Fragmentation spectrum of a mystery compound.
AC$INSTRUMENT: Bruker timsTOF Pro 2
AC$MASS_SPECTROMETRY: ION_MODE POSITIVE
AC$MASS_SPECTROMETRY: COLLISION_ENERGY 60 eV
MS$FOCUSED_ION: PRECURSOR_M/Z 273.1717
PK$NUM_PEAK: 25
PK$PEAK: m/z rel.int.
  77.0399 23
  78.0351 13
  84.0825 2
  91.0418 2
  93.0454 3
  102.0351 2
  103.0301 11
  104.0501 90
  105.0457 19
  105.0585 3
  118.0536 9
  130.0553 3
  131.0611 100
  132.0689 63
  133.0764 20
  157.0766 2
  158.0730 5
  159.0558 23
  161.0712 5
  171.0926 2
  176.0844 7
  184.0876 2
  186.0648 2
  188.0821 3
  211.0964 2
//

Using [M+H]+, the arithmetic 273.1717 - 1.0073 gives 272.1644 Da for M.
Mass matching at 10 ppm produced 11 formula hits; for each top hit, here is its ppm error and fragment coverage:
C12H21FN4O2 -1.6 ppm, 15%
C15H20N4O +2.6 ppm, 98%
C13H25N2O2P -3.5 ppm, 15%
C8H17FN10 +8.3 ppm, 70%
C8H17FN10 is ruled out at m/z 176.0844, a fragment that C15H20N4O explains as C9H10N3O+.
C15H20N4O explains the most fragment signal, so it is taken as the formula (+2.6 ppm, 8 rings plus double bonds).
The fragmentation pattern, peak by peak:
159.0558 C9H7N2O+, loss of C6H14N2
132.0689 C8H8N2+, loss of C7H13N2O
131.0611 C8H7N2+, loss of C7H14N2O
104.0501 C7H6N+, loss of C8H15N3O
77.0399 C6H5+, loss of C9H16N4O
Pieces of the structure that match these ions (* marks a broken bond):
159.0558 *C(=O)c1ccn2cc(C)nc2c1
132.0689 *c1ccn2cc(C)nc2c1
131.0611 *c1ccn2cc(C)nc2c1
Solution: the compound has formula C15H20N4O and SMILES C1CCC1(CN)N(C)C(=O)c1ccn2cc(C)nc2c1.
